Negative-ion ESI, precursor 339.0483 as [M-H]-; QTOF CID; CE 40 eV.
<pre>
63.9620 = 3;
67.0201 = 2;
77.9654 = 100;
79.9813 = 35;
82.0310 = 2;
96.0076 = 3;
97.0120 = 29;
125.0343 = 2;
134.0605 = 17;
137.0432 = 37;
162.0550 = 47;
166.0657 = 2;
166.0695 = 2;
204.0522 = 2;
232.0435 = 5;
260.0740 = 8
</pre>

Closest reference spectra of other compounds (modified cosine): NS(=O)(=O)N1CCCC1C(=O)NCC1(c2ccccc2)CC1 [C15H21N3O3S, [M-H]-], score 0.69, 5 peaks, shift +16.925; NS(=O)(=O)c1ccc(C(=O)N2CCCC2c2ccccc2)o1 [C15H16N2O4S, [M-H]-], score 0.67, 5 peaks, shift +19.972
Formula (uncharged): C14H16N2O4S2
Any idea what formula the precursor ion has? C14H15N2O4S2-
SMILES: Cc1ccc(C2CCCN2C(=O)c2coc(S(N)(=O)=O)c2)s1
